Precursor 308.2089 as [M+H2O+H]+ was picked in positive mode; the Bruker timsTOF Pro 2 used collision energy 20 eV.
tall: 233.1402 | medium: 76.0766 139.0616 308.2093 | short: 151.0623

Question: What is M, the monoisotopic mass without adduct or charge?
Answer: 289.1903
Question: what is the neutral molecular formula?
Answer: C15H23N5O
Question: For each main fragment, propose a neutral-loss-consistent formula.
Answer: 233.1402 C12H17N4O+; 76.0766 C3H10NO+
Question: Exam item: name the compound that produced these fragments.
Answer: 3-[({1-[(2-hydroxyethyl)(methyl)amino]cyclohexyl}methyl)amino]pyrazine-2-carbonitrile
Question: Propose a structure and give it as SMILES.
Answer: CN(CCO)C1(CNc2nccnc2C#N)CCCCC1
